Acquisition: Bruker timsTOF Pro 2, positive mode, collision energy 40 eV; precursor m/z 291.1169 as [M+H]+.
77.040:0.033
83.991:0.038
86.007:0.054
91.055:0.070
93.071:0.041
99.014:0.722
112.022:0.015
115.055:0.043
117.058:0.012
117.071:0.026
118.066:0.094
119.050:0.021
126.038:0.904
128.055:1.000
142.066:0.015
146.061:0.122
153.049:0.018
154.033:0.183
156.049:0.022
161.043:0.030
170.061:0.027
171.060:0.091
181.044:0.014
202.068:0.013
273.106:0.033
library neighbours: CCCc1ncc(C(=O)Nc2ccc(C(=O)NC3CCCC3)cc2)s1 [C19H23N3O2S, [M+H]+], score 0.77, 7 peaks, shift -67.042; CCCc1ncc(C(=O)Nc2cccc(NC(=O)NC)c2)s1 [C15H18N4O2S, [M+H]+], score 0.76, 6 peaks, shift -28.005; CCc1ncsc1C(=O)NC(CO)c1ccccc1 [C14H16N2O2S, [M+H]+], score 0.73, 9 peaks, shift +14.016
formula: C15H18N2O2S
diagnostic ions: 91.055 = benzyl/tropylium; 77.040 = phenyl
rdbe: 8
smiles: CCCc1ncc(C(=O)NCc2ccccc2CO)s1
